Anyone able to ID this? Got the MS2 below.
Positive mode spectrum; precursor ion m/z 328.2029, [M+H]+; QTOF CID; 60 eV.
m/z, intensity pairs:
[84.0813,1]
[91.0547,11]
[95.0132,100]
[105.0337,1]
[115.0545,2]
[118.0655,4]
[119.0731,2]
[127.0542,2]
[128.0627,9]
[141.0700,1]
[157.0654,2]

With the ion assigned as [M+H]+, the free molecule has mass 328.2029 - 1.0073 = 327.1956.
A 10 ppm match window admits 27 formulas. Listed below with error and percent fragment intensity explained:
C16H26FN3O3 -0.6 ppm, 94%
C17H30NO3P -2.2 ppm, 94%
C18H30ClNO2 -2.7 ppm, 84%
C19H25N3O2 +2.9 ppm, 100%
C16H29N3O2S -7.4 ppm, 89%
Record: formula C19H25N3O2; mass accuracy +2.9 ppm; RDBE 9; chosen by fragment support.
Reading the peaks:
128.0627 C10H8+, loss of C9H18N3O2
118.0655 C8H8N+, loss of C11H18N2O2
95.0132 C5H3O2+, loss of C14H23N3
91.0547 C7H7+, loss of C12H19N3O2; benzyl/tropylium
Substructures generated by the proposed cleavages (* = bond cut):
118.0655 *Cc1ccc(CN*)cc1
95.0132 *C(=O)c1ccco1
Candidate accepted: CCN1CCN(Cc2ccc(CNC(=O)c3ccco3)cc2)CC1, C19H25N3O2.
